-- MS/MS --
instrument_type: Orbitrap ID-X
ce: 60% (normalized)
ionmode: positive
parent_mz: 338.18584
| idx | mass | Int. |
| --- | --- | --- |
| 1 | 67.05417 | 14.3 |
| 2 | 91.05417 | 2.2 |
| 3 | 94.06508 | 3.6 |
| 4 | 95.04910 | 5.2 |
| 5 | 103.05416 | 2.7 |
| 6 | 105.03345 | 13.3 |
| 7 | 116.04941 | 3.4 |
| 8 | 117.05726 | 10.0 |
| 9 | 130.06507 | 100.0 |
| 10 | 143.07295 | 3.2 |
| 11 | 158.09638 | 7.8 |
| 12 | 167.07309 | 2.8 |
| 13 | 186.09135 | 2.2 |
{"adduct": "[M+H]+", "formula": "C20H23N3O2", "smiles": "CN(CCCc1cc(-c2ccccc2)no1)C(=O)C1(C#N)CCCC1"}
